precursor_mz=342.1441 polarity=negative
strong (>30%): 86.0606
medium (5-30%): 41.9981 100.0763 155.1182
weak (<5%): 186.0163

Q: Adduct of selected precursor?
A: [M-H]-
Q: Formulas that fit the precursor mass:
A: C16H20F3N3O2 (+1.8 ppm), C14H25F3NO3P (-3.0 ppm), C10H22FN5O7 (+3.1 ppm), C16H23F2N3OS (-4.7 ppm); 25 CHNOPSFCl formulas within 5 ppm
Q: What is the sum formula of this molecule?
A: C16H20F3N3O2
Q: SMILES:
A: CC(C)C(=O)N1CCN(C(=O)Nc2ccccc2C(F)(F)F)CC1
Q: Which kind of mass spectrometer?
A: Orbitrap ID-X
Q: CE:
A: 60% (normalized)
